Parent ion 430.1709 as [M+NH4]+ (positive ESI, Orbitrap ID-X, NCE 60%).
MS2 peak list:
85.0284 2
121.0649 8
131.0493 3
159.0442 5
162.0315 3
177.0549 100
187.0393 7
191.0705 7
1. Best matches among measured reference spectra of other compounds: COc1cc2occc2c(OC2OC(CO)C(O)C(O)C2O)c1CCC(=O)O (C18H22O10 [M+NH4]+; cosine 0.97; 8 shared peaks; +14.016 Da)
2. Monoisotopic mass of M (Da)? 412.1369
3. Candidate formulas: C15H29ClN4O3S2 (+0.3 ppm), C19H24O10 (+0.3 ppm), C14H25ClN4O8 (+2.4 ppm), C25H26Cl2O (+2.4 ppm), C12H22ClFN8O5 (-3.6 ppm); 93 CHNOPSFCl formulas within 5 ppm
4. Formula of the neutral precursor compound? C19H24O10
5. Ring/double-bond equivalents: 8
6. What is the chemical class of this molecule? Organooxygen compounds / Carbohydrates and carbohydrate conjugates
7. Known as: Cnidioside B methyl ester
8. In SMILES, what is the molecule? OCC1OC(Oc2c(CCC(=O)OC)cc3ccoc3c2OC)C(O)C(O)C1O
